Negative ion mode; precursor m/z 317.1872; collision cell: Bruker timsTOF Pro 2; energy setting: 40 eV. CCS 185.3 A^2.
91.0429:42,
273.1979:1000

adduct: [M-H]-
formula: C18H26N2O3
fragments: 273.1979 C17H25N2O-, 91.0429 C6H5N-
smiles: O=C(O)c1ccc(CN2CCCCC(C3CCOCC3)C2)nc1
